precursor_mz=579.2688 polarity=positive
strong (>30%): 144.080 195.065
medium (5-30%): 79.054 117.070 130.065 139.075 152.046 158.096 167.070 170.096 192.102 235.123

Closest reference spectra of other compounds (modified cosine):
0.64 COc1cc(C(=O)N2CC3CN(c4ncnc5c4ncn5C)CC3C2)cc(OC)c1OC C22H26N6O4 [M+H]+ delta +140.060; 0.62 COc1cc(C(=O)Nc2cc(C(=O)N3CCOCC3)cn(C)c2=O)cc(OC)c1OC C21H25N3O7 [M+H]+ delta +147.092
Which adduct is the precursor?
[M+H]+
Formula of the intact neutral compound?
C32H38N2O8
Assign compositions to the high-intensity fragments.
195.065 C10H11O4+, 152.046 C8H8O3+, 144.080 C10H10N+
What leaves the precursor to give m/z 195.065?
C22H28N2O4
Key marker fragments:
130.065 = indolylmethyl (quinolinium)
Structural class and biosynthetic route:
Alkaloids; Tryptophan alkaloids; Yohimbine-like alkaloids
Chemical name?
Deserpidine
Proposed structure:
COC(=O)C1C2CC3c4[nH]c5ccccc5c4CCN3CC2CC(OC(=O)c2cc(OC)c(OC)c(OC)c2)C1OC
State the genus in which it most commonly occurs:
Rauvolfia
Which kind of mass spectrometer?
Orbitrap ID-X
Collision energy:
NCE 60
